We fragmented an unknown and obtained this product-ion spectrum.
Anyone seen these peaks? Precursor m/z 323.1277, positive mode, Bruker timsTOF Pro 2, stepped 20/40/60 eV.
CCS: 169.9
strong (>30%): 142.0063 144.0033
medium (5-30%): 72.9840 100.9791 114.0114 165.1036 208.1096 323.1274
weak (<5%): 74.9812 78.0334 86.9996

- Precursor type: [M+H]+
- Based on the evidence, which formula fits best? C15H19ClN4O2
- Functional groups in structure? amide; aryl chloride
- Annotated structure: O=C(NC1CCC(Cc2nnc(C)o2)C1)c1cc(Cl)cn1C
